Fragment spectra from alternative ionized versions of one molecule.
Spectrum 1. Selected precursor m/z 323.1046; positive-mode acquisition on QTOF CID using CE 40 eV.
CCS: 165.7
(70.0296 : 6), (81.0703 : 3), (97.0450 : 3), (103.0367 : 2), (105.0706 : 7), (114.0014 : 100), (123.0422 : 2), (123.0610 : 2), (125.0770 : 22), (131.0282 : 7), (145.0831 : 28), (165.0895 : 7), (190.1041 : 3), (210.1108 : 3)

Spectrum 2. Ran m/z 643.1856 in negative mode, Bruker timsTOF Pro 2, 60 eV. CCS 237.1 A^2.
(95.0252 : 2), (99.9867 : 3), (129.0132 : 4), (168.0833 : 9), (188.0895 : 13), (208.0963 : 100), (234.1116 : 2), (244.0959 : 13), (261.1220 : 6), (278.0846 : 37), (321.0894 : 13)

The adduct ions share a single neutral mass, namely 322.0973 from 323.1046 as [M+H]+, 322.0964 from 643.1856 as [2M-H]-.
{"formula": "C13H17F3N2O2S", "fragments": "from the [2M-H]- precursor, 208.0963 C9H13F3NO-; 188.0895 C9H12F2NO-; 168.0833 C9H11FNO-; 129.0132 C4H5N2OS-; 99.9867 C3H2NOS-", "smiles": "O=C(CC1CCC(C(F)(F)F)CC1)NCc1csc(=O)[nH]1"}
